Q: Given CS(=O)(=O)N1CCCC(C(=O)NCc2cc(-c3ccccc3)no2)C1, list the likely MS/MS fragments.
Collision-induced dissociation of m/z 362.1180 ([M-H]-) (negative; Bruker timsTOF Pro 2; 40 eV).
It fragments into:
DOMINANT (above 30% of base peak)	181.0985 [C9H13N2O2-]
INTERMEDIATE (5-30%)	76.9710 [CHO2S-]	78.9860 [CH3O2S-]	93.9971 [CH4NO2S-]	98.0251	98.0612 [C5H8NO-]	108.0450 [C6H6NO-]	110.0616 [C6H8NO-]	120.0128 [C3H6NO2S-]	126.0911 [C7H12NO-]	127.0873 [C6H11N2O-]	152.0720
